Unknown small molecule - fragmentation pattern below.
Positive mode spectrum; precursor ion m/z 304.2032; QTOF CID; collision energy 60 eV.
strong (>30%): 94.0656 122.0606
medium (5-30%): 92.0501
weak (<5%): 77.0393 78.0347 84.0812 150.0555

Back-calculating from [M+H]+, 304.2032 - 1.0073 yields a neutral mass of 303.1959 Da.
For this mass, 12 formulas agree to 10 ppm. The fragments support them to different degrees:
C10H25N9S +1.8 ppm, 100%
C17H25N3O2 +4.1 ppm, 100%
C12H23F2N7 -7.8 ppm, 97%
Although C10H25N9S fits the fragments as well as C17H25N3O2 does, the formula is C17H25N3O2 (+4.1 ppm, RDBE 7).
Product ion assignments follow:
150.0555 C8H8NO2+, loss of C9H18N2
122.0606 C7H8NO+, loss of C10H18N2O
94.0656 C6H8N+, loss of C11H18N2O2
92.0501 C6H6N+, loss of C11H20N2O2
77.0393 C6H5+, loss of C11H21N3O2
Top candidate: 4-methyl-1-{2-oxo-2-[2-(pyrrolidin-3-yl)piperidin-1-yl]ethyl}-1,2-dihydropyridin-2-one, C17H25N3O2, SMILES Cc1ccn(CC(=O)N2CCCCC2C2CCNC2)c(=O)c1
Isomers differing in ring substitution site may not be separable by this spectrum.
